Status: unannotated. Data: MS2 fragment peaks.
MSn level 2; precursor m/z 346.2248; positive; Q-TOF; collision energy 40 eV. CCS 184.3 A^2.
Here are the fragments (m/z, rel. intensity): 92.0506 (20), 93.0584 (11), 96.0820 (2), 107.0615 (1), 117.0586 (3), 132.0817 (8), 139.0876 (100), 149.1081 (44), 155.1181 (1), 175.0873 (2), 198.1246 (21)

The [M+H]+ assignment implies a neutral mass of 346.2248 - 1.0073 = 345.2175 Da.
Within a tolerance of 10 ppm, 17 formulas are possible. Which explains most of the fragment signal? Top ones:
C15H28FN5O3 -0.3 ppm, 95%
C16H32N3O3P -1.8 ppm, 95%
C18H27N5O2 +3.0 ppm, 100%
C13H25F2N9 -7.5 ppm, 100%
The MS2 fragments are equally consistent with C18H27N5O2 and with C13H25F2N9; C18H27N5O2 is the formula (+3.0 ppm, RDBE 8).
Can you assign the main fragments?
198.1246 C9H16N3O2+, loss of C9H12N2
149.1081 C9H13N2+, loss of C9H15N3O2
139.0876 C7H11N2O+, loss of C11H17N3O
93.0584 C6H7N+, loss of C12H21N4O2
92.0506 C6H6N+, loss of C12H22N4O2
Fragmentation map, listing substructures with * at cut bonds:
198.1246 *C(=O)NC1CCN(CC(=O)NC)CC1
149.1081 *N(Cc1ccccn1)C1CC1
93.0584 *Cc1ccccn1
92.0506 *Cc1ccccn1
Conclusion: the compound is CNC(=O)CN1CCC(NC(=O)N(Cc2ccccn2)C2CC2)CC1, formula C18H27N5O2.
